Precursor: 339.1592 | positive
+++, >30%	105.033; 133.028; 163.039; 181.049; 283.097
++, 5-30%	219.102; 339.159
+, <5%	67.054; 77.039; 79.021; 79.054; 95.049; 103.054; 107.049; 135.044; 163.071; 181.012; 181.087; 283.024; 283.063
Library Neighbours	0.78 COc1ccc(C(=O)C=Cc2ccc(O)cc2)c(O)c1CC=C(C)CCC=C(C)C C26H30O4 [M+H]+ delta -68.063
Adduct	[M+H]+
Formula	C21H22O4
Np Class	Shikimates and Phenylpropanoids / Flavonoids
Smiles	COc1ccc(C(=O)C=Cc2ccc(O)cc2)c(O)c1CC=C(C)C
Name	4-Hydroxyderricin
Main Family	Apiaceae
Instrument	Orbitrap ID-X
Collision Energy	merged NCE 20/30/60
